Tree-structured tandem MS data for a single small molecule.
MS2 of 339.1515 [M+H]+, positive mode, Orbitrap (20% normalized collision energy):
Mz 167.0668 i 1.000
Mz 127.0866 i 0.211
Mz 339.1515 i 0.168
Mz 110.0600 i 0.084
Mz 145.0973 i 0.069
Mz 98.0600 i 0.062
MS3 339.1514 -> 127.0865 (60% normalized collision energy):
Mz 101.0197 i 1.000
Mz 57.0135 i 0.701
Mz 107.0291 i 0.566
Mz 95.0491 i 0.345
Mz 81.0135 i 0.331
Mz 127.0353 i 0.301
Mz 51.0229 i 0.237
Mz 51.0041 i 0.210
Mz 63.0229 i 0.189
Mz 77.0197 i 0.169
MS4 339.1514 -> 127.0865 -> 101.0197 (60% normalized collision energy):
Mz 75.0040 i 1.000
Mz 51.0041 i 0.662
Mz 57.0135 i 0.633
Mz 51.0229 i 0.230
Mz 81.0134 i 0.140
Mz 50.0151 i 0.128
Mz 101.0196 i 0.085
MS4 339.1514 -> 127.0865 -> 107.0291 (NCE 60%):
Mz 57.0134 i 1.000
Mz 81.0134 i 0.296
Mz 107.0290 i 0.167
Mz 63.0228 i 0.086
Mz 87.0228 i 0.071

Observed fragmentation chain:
C17H21F2N2O3+ -(C11H10F2O2)-> C6H11N2O+
Elemental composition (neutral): C17H20F2N2O3. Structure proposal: NC(=O)C1(O)CCN(C(=O)C2(c3ccc(F)cc3F)CCC2)CC1.
